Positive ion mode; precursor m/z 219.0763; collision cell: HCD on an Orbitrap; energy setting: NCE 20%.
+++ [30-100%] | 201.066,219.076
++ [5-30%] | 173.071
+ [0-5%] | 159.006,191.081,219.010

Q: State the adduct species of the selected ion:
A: [M+H]+
Q: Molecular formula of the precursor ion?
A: C11H11N2O3+
Q: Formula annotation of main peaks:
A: 201.066 C11H9N2O2+, 173.071 C10H9N2O+
Q: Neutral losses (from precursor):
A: H2O (water) to 201.066, CH2O2 (formic acid (or H2O + CO)) to 173.071
Q: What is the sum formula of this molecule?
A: C11H10N2O3
Q: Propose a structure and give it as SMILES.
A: Cc1c[nH]c(=O)n1-c1cccc(C(=O)O)c1
